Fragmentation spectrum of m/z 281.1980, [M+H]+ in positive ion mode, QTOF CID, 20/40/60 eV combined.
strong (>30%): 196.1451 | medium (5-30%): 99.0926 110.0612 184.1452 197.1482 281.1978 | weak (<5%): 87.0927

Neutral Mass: 280.1899
Precursor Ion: C14H25N4O2+
Fragments: 196.1451 C10H18N3O+; 110.0612 C6H8NO+; 99.0926 C5H11N2+
Formula: C14H24N4O2
Rdbe: 5
Groups: amide, primary amine, tertiary amine, piperazine
Smiles: C1CN(Cc2nc(C)c(C)o2)CCN1C(=O)C(C)(C)N
